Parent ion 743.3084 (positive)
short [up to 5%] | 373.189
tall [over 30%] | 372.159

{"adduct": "[2M+H]+", "formula": "C19H22ClN5O", "fragments": "372.159 C19H23ClN5O+", "instrument": "Bruker timsTOF Pro 2", "collision_energy": "20/40/60 eV combined", "ccs": "293.4"}
